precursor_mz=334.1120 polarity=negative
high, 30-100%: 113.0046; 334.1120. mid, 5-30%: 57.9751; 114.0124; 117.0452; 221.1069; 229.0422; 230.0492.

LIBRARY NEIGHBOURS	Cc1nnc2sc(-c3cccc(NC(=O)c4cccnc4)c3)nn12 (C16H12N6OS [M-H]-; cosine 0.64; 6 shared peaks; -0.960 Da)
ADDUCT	[M-H]-
CANDIDATE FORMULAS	C10H21N7O2S2 (-1.6 ppm), C18H17N5S (-3.6 ppm), C11H24Cl2FN3O3 (+4.2 ppm), C19H23Cl2N (-4.4 ppm); 29 CHNOPSFCl formulas within 5 ppm
FORMULA	C18H17N5S
PRECURSOR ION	C18H16N5S-
FRAGMENTS	230.0492 C10H8N5S-, 229.0422 C10H7N5S-
GROUPS	aniline nitrogen, benzene ring
SMILES	Cc1ccccc1CNc1ccc(-c2nn3c(C)nnc3s2)cc1
INSTRUMENT	Orbitrap ID-X
COLLISION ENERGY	merged NCE 20/30/60
